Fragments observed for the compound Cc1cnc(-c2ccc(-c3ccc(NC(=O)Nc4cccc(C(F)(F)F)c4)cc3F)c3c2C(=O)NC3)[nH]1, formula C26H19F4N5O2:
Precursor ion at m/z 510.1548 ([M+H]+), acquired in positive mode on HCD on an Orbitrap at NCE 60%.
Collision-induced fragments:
349.1105, 1.00
323.1313, 0.24
301.1093, 0.06
56.0493, 0.05
294.0683, 0.04
306.1049, 0.04
